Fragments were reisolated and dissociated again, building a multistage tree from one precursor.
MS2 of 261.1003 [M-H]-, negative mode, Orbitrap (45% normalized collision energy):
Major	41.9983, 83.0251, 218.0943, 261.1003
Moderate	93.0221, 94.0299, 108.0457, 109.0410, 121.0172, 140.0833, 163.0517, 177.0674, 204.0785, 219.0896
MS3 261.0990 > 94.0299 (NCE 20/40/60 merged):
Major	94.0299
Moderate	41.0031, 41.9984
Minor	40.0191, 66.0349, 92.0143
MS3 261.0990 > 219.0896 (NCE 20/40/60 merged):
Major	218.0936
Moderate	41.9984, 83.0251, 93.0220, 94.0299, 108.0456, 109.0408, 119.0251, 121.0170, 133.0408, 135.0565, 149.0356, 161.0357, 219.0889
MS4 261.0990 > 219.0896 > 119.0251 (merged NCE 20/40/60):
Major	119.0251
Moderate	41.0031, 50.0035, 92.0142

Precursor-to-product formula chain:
C12H13N4O3- -(C7H9N3O2)-> C5H4NO-
C12H13N4O3- -(C2H2O)-> C10H11N4O2- -(C4H8N2O)-> C6H3N2O-
FORMULA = C12H14N4O3
SMILES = O=C(c1ccc(=O)[nH]c1)N1CCN2C(=O)NCC2C1
